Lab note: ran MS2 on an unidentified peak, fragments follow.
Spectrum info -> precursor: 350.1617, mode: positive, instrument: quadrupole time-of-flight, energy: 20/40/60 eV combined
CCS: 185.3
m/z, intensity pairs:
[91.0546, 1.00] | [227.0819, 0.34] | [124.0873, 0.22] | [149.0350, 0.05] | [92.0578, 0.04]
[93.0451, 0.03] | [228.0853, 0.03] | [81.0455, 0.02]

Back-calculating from [M+H]+, 350.1617 - 1.0073 yields a neutral mass of 349.1544 Da.
There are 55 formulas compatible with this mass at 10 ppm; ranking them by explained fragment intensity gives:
C10H21FN9O2P +1.3 ppm, 100%
C19H19N5O2 +1.6 ppm, 100%
C16H20FN5O3 -1.7 ppm, 100%
C14H19F4N5O +5.3 ppm, 100%
C16H23N5O2S -8.1 ppm, 100%
Result: C19H19N5O2 (+1.6 ppm, RDBE 13). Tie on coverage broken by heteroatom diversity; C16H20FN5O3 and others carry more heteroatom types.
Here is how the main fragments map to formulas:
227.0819 C13H11N2O2+, loss of C6H9N3
149.0350 C7H5N2O2+, loss of C12H15N3
124.0873 C6H10N3+, loss of C13H10N2O2
93.0451 C5H5N2+, loss of C14H15N3O2
91.0546 C7H7+, loss of C12H13N5O2; benzyl/tropylium
So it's CN(Cc1cnccn1)C(=O)Nc1ccnc(OCc2ccccc2)c1, which fits C19H19N5O2.
